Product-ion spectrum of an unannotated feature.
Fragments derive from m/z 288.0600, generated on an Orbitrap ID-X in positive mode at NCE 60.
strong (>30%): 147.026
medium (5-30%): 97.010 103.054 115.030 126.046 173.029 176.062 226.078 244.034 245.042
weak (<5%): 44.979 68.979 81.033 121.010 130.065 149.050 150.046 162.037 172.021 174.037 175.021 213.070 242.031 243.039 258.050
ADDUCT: [M+H-H2O]+
NEUTRAL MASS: 305.0634
PRECURSOR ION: C14H11FN3OS+
FORMULA: C14H12FN3O2S
GROUPS: alcohol; aniline nitrogen; furan; thiophene; pyrimidine; aryl fluoride
SMILES: c1cc(C(O)(CNc2ncc(F)cn2)c2cccs2)co1
